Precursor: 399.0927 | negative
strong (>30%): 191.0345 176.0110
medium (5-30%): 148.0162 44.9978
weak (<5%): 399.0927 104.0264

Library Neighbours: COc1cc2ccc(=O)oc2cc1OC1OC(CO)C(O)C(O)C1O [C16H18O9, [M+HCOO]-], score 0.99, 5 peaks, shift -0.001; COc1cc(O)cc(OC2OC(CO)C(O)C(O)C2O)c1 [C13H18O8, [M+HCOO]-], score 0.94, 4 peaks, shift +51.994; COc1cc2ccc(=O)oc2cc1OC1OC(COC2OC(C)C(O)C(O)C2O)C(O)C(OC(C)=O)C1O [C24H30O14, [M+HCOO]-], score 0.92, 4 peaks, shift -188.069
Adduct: [M+HCOO]-
Neutral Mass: 354.0951
Formula: C16H18O9
Class: Coumarins and derivatives / Coumarin glycosides
Np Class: Shikimates and Phenylpropanoids; Coumarins; Simple coumarins
Name: Magnolioside
Smiles: COc1cc2oc(=O)ccc2cc1OC1OC(CO)C(O)C(O)C1O
Reported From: Artemisia santolinifolia, Artemisia gmelinii, Artemisia chamaemelifolia and 1 more
Instrument: Orbitrap ID-X
Collision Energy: stepped or merged NCE 15/20/60
